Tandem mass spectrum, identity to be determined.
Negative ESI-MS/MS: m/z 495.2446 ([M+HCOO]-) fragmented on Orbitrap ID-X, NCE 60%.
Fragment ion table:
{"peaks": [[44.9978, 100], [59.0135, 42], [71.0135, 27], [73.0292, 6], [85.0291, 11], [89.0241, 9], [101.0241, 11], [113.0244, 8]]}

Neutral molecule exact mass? 450.2465
Ion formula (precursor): C22H39O12-
Which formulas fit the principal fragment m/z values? 71.0135 C3H3O2-; 59.0135 C2H3O2-; 44.9978 CHO2-
Identify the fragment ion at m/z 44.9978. CHO2-
Neutral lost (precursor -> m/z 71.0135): C19H36O10
Which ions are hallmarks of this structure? 113.0244 = hexuronic-acid or hexose ring fragment, 59.0135 = acetate or sugar cross-ring ion
From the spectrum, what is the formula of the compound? C21H38O10
Total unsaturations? 3
Which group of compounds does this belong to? Lipids and lipid-like molecules > Prenol lipids > Terpene glycosides
From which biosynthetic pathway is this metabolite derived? Terpenoids; Sesquiterpenoids; Guaiane sesquiterpenoids
Functional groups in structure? alcohol, glycoside
Proper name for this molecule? Atractyloside B
Top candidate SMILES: OC1C(OC(C)(C)C2CCC(O)(CO)C3CC(O)C(C)(O)C3C2)OC(CO)C(O)C1O
